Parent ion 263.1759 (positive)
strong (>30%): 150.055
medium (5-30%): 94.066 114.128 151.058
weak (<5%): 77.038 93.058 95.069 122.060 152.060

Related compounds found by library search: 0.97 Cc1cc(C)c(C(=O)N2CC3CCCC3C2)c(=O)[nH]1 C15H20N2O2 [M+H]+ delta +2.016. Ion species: [M+H]+. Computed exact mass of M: 262.1681. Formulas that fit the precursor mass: C15H22N2O2 (+1.9 ppm), C13H27O3P (-4.4 ppm), C14H27ClO2 (-5.1 ppm), C10H23ClN6 (+5.2 ppm); 7 CHNOPSFCl formulas within 10 ppm. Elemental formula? C15H22N2O2. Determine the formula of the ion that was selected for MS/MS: C15H23N2O2+. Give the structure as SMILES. Cc1cc(C)c(C(=O)N2CCCCCCC2)c(=O)[nH]1. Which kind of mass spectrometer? Bruker timsTOF Pro 2. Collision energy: 40 eV. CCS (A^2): 160.4.
